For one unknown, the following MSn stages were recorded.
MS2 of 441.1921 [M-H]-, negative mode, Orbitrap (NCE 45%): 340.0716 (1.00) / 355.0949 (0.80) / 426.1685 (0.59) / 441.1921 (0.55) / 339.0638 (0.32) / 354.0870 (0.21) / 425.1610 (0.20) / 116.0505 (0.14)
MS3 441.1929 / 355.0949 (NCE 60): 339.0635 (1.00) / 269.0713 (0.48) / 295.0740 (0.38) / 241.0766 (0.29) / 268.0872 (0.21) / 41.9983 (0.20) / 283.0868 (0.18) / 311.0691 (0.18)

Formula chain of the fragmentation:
C26H25N4O3-, minus C5H12N gives C21H13N3O3-
Proposed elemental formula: C26H26N4O3
Chemical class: Indoles and derivatives / N-alkylindoles
Name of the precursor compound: 3-[1-[3-(Dimethylamino)propyl]-5-methoxy-1H-indol-3-yl]-4-(1H-indol-3-yl)-1H-pyrrole-2,5-dione
Structure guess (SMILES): COc1ccc2c(c1)c(C1=C(c3c[nH]c4ccccc34)C(=O)NC1=O)cn2CCCN(C)C
